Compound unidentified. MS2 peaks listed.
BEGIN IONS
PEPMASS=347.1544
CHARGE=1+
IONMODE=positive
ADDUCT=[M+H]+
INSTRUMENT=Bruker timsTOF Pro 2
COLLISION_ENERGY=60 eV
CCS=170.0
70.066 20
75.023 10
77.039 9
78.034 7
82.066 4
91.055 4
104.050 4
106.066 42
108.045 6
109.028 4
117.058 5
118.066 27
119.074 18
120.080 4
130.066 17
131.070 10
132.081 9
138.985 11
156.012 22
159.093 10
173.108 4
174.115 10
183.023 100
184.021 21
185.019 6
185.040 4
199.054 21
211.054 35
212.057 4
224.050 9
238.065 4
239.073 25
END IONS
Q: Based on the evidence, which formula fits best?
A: C17H22N4O2S
Q: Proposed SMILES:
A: c1cc(N2CCN(CCc3ccncc3)CC2)ccc1S(N)(=O)=O
